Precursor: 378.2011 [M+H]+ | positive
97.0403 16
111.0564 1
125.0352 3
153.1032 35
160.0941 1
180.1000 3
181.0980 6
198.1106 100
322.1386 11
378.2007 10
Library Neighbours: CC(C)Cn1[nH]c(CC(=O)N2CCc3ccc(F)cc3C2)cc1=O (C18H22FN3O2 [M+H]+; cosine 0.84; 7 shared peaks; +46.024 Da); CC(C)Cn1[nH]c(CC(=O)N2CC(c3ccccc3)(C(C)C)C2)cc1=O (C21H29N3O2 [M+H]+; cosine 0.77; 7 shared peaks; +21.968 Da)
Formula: C17H26F3N3O3
Neutral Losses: C4H8 (butene) to 322.1386
Groups: amide, alcohol, piperidine, pyrazole, trifluoromethyl
Smiles: CC(C)Cn1[nH]c(CC(=O)N2CCC(C(C)(O)C(F)(F)F)CC2)cc1=O
Instrument: Bruker timsTOF Pro 2
Collision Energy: 40 eV
Ccs: 191.9
